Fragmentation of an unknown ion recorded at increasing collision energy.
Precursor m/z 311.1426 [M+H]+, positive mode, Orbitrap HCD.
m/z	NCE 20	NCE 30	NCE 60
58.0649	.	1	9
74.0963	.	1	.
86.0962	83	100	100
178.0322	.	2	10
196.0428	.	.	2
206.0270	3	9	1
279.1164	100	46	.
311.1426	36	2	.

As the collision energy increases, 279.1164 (C14H19N2O2S+) gives way to 86.0962 (C5H12N+) as the dominant ion.
FRAGMENTS: 279.1164 C14H19N2O2S+, 86.0962 C5H12N+
FORMULA: C15H22N2O3S
SMILES: CCN(CC)CC(=O)Nc1sc2c(c1C(=O)OC)CCC2
